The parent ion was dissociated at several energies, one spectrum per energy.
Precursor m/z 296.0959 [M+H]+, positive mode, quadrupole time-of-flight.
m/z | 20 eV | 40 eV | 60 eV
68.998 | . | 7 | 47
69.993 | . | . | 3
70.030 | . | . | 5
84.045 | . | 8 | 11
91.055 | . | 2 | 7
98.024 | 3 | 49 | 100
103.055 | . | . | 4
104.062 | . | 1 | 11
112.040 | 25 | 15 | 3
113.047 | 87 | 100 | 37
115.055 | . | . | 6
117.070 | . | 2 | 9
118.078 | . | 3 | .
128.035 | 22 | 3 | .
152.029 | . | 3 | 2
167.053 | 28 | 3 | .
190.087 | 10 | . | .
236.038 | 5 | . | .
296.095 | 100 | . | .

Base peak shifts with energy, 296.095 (C14H18NO4S+) first, then 98.024 (C4H4NO2+) at the top of the ramp.
Q: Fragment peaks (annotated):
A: 167.053 C9H11OS+; 113.047 C5H7NO2+; 112.040 C5H6NO2+; 104.062 C8H8+; 98.024 C4H4NO2+; 84.045 C4H6NO+; 68.998 C3HO2+
Q: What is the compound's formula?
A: C14H17NO4S
Q: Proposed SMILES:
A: COc1cc(CS(=O)(=O)c2ccc(C(C)C)cc2)on1
